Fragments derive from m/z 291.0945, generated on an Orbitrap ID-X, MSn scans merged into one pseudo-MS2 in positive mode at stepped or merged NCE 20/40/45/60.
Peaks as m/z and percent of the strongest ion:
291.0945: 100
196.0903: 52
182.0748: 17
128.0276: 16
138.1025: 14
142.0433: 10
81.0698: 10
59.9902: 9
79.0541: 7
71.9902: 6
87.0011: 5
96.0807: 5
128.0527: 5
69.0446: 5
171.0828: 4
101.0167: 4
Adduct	[M+H]+
Formula	C10H18N4O2S2
Fragments	196.0903 C9H14N3S+; 182.0748 C8H12N3S+; 142.0433 C5H8N3S+; 128.0276 C4H6N3S+; 81.0698 C6H9+
Smiles	Cc1nsc(N2CCCCC2CNS(C)(=O)=O)n1
